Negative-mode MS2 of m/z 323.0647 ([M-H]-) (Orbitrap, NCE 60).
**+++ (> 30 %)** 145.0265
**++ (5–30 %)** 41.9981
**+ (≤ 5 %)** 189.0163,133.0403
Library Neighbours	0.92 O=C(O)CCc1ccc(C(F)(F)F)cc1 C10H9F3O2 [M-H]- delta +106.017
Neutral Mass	324.0722
Candidate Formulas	C15H11F3N2O3 (-0.6 ppm), C13H16N4O2S2 (+1.6 ppm), C10H20ClF2O5P (+4.6 ppm), C8H18ClFN2O8 (-4.9 ppm); 49 CHNOPSFCl formulas within 5 ppm
Formula	C15H11F3N2O3
Fragments	145.0265 C7H4F3-, 133.0403 C7H5N2O-, 41.9981 CNO-
Diagnostic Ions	41.9981 = cyanate
Rdbe	10
Class	Benzenoids > Benzene and substituted derivatives > Trifluoromethylbenzenes
Smiles	c1cc(C(=O)Nc2cccc(C)n2)c(C(=O)O)cc1C(F)(F)F
